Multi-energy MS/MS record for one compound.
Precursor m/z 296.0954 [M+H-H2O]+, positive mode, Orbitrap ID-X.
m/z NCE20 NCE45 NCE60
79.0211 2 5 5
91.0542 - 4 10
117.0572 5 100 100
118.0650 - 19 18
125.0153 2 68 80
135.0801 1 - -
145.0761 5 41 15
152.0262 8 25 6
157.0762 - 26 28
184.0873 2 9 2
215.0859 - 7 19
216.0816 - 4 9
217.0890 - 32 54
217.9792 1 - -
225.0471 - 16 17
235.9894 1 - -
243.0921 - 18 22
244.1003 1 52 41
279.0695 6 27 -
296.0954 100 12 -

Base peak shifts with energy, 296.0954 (C17H15ClN3+) first, then 117.0572 (C8H7N+) at the top of the ramp.
MS2 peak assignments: 279.0695 C17H12ClN2+; 244.1003 C17H12N2+; 243.0921 C17H11N2+; 157.0762 C10H9N2+; 152.0262 C8H7ClN+; 145.0761 C9H9N2+; 125.0153 C7H6Cl+; 118.0650 C8H8N+. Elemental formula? C17H16ClN3O. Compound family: Benzenoids > Benzene and substituted derivatives > Diphenylmethanes. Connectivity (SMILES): NCC(O)(c1ccc(Cl)cc1)c1ccc(-c2cn[nH]c2)cc1.
